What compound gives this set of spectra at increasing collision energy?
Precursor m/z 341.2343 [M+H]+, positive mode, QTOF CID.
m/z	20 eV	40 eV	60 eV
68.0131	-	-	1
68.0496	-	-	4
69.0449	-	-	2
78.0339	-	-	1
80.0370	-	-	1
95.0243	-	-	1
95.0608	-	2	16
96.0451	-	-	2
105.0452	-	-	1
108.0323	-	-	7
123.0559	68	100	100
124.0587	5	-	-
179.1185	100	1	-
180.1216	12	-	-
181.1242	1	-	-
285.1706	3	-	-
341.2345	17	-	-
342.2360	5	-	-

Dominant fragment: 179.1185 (C10H15N2O+) at low energy, 123.0559 (C6H7N2O+) at high energy.
Assign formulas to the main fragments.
179.1185 C10H15N2O+; 123.0559 C6H7N2O+; 95.0608 C5H7N2+
Molecular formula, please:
C20H28N4O
Tentative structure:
CCc1c(C(=O)N2CCC(Nc3ccccc3)C2)cnn1C(C)(C)C
Best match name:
1-(1-tert-butyl-5-ethyl-1H-pyrazole-4-carbonyl)-N-phenylpyrrolidin-3-amine
